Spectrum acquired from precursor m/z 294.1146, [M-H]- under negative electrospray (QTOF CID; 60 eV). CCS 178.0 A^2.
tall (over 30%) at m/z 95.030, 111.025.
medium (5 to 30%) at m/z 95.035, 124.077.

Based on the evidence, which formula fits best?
C15H18FNO4
Translate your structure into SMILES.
O=C(NC1CCC(C(=O)O)CC1)c1cc(F)ccc1OC
